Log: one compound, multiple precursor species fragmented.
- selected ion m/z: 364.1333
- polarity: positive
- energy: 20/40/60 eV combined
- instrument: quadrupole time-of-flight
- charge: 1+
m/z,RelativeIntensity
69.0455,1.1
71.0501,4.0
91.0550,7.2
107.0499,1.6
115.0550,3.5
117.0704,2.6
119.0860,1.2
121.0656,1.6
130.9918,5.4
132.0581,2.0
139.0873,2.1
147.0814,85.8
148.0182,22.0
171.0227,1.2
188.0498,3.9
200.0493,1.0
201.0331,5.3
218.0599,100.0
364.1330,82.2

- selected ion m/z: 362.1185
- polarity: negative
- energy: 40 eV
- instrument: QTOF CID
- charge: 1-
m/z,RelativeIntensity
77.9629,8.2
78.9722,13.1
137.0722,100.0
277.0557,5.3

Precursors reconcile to 363.1260 from 364.1333 as [M+H]+, 363.1258 from 362.1185 as [M-H]-.
Q: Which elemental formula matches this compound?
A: C17H21N3O4S
Q: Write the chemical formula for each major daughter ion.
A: from the [M+H]+ precursor, 201.0331 C7H9N2O3S+, 147.0814 C10H11O+, 130.9918 C3H3N2O2S+, 91.0550 C7H7+, 71.0501 C4H7O+
Q: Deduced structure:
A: O1CCC(n2cc(S(=O)(=O)NC3CCc4c(OC)cccc43)cn2)C1
